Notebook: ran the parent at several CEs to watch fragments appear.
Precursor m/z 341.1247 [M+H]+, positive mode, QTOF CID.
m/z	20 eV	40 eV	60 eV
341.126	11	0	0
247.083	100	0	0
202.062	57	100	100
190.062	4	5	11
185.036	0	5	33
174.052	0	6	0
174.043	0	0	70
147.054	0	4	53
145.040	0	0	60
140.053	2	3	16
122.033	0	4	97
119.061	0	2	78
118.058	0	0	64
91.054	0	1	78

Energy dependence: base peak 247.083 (C11H11N4O3+) at low CE -> 202.062 (C10H8N3O2+) at high CE.
Question: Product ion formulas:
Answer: 247.083 C11H11N4O3+; 202.062 C10H8N3O2+; 190.062 C9H8N3O2+; 185.036 C10H5N2O2+; 174.043 C9H6N2O2+; 91.054 C7H7+
Question: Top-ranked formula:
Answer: C17H16N4O4
Question: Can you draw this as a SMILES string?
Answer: NC(=O)Cn1ccc(NC(=O)c2occc2COc2ccccc2)n1
